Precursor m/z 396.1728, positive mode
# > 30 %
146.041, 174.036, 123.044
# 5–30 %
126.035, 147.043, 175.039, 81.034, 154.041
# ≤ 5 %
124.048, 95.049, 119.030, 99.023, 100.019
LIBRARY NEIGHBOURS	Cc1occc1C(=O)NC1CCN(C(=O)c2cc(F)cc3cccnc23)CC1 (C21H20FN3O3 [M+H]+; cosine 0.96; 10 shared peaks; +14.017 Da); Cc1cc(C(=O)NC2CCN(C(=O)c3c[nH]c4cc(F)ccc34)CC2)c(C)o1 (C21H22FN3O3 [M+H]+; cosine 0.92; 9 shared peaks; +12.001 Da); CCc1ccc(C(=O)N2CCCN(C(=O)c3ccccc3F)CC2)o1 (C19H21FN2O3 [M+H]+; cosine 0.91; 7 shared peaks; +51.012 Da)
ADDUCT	[M+H]+
CANDIDATE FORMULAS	C22H22FN3O3 (+2.5 ppm), C16H24F3N3O5 (-3.2 ppm), C18H21N9S (+3.7 ppm), C20H19F2N7 (-3.7 ppm), C16H31Cl2N5S (-5.6 ppm); 100 CHNOPSFCl formulas within 10 ppm
FORMULA	C22H22FN3O3
PRECURSOR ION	C22H23FN3O3+
FRAGMENTS	174.036 C10H5FNO+; 146.041 C9H5FN+; 123.044 C7H7O2+; 81.034 C5H5O+
SMILES	Cc1cc(C(=O)NC2CCN(C(=O)c3cc(F)cc4cccnc34)CC2)c(C)o1
INSTRUMENT	Bruker timsTOF Pro 2
COLLISION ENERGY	60 eV
CCS	193.0
